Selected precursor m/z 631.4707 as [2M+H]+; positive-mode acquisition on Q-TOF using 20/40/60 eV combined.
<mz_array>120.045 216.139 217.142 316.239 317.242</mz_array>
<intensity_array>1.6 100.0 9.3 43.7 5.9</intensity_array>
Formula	C19H29N3O
Smiles	N1(C)CCN(C(=O)c2ccc(NC3CCC(C)CC3)cc2)CC1
